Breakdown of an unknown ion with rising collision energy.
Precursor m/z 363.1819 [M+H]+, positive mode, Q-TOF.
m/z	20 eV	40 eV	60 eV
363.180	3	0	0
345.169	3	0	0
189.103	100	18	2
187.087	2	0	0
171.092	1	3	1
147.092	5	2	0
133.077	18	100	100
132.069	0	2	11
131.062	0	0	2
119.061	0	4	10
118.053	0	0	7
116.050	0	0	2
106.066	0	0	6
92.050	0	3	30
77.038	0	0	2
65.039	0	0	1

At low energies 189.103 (C11H13N2O+) dominates the spectrum; 133.077 (C8H9N2+) does so at high energies.
formula	C21H22N4O2
smiles	CC1CN(Cc2nc(CCc3ccccc3)no2)c2ccccc2NC1=O
